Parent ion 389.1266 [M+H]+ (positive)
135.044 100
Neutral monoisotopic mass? 388.1190
Possible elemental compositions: C20H21ClN2O4 (+0.9 ppm), C11H22F5N2O5P (+1.7 ppm), C14H25FO9S (-2.6 ppm), C18H25FO4S2 (+3.8 ppm), C13H23F2N2O7P (-4.6 ppm); 73 CHNOPSFCl formulas within 5 ppm
Q: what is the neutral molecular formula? C20H21ClN2O4
What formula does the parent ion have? C20H22ClN2O4+
Interpreted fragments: 135.044 C8H7O2+
In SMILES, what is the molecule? O=C(COc1ccc(Cl)cc1)N1CCN(Cc2ccc3c(c2)OCO3)CC1
State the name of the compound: fipexide
Instrument: Orbitrap ID-X
Energy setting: 20% (normalized)
